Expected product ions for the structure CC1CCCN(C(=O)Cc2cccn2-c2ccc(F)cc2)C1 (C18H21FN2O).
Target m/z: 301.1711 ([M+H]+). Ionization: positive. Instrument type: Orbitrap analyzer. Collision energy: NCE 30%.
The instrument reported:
100.1120 82 C6H14N+
123.0916 2 C7H11N2+
126.0913 5 C7H12NO+
135.0916 2 C8H11N2+
174.0714 100 C11H9FN+
202.0663 6 C12H9FNO+
301.1711 15 C18H22FN2O+
